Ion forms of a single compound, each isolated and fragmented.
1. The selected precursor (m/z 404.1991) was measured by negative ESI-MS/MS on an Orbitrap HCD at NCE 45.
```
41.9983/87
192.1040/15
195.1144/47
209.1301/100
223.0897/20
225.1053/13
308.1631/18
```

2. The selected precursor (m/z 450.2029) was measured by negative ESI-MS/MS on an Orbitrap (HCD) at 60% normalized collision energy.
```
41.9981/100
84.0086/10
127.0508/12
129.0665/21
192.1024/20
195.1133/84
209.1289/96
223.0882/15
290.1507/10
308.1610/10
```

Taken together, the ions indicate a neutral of 405.2064 from 404.1991 as [M-H]-; 405.2047 from 450.2029 as [M+HCOO]-.
{"formula": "C21H28FN3O4", "fragments": "from the [M+HCOO]- precursor, 209.1289 C11H17N2O2-; 195.1133 C10H15N2O2-; 192.1024 C11H14NO2-; 129.0665 C5H9N2O2-; 41.9981 CNO-", "smiles": "CC1CC(C)CC2(C1)NC(=O)N(CC(=O)NC(C)C(O)c1ccc(F)cc1)C2=O"}
